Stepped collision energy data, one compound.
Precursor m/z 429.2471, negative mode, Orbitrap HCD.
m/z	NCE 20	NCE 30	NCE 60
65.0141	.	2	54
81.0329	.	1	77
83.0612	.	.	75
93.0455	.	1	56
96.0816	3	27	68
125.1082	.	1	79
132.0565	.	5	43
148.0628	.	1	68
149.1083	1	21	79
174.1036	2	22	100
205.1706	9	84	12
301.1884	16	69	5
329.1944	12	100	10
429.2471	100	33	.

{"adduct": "[M-H]-", "formula": "C19H30N10O2", "smiles": "CC(C)(C)n1cc(CN(Cc2cn(CC(=O)O)nn2)Cc2cn(C(C)(C)C)nn2)nn1", "name": "BTTAA"}
